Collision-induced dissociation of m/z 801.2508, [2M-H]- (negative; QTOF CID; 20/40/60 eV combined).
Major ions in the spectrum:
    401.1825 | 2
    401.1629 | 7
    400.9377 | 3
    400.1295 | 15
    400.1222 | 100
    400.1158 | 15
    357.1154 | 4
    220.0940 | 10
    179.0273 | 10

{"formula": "C22H16FN5O2", "smiles": "NC(=O)c1cc(NC(=O)c2cn(-c3ccccc3)nc2-c2cccnc2)ccc1F"}
